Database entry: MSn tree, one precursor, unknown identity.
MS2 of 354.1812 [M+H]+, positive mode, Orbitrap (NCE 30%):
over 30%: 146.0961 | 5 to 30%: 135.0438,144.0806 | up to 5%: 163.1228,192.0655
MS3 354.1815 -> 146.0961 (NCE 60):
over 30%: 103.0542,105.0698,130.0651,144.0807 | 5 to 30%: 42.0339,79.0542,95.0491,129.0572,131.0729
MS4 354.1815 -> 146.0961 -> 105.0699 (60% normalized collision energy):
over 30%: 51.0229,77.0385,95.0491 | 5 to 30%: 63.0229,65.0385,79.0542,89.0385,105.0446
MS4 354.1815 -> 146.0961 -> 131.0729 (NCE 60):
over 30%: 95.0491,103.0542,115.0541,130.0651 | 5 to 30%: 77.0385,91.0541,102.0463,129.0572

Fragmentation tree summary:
C20H24N3O3+ -(C10H12N2O3)-> C10H12N+ -(C2H3N)-> C8H9+
C20H24N3O3+ -(C10H12N2O3)-> C10H12N+ -(CH3)-> C9H9N+
Molecular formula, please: C20H23N3O3
Report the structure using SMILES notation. COc1ccccc1C(=O)NCC(=O)NC1CN(C)Cc2ccccc21
